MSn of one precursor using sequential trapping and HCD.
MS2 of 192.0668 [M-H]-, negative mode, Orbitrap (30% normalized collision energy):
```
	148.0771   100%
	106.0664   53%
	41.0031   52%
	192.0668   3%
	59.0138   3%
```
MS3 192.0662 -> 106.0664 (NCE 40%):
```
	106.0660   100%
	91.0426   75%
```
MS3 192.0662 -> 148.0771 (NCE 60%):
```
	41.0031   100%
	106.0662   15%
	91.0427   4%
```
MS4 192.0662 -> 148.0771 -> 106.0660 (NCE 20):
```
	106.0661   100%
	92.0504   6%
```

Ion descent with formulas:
C10H10NO3- -(C3H2O3)-> C7H8N-
C10H10NO3- -(CO2)-> C9H10NO- -(C2H2O)-> C7H8N-
Question: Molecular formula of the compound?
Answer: C10H11NO3
Question: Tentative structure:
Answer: CC(=O)N(C)c1ccc(C(=O)O)cc1
